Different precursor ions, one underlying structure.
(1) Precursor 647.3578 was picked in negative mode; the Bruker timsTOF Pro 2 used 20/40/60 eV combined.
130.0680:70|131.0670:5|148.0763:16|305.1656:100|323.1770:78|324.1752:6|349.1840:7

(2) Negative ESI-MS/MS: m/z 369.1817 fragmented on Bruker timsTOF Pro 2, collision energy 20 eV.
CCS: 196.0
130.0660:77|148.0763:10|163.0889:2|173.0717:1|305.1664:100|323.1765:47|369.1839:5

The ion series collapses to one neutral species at 324.1825 from 647.3578 as [2M-H]-; 324.1835 from 369.1817 as [M+HCOO]-.
1. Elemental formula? C20H24N2O2
2. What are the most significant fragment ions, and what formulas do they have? from the [M+HCOO]- precursor, 323.1765 C20H23N2O2-; 305.1664 C20H21N2O-; 148.0763 C9H10NO-; 130.0660 C9H8N-
3. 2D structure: Cc1ccc(CCNC(=O)NC2c3ccccc3CC2O)c(C)c1
4. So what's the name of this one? 1-[2-(2,4-dimethylphenyl)ethyl]-3-[(1S,2R)-2-hydroxy-2,3-dihydro-1H-inden-1-yl]urea
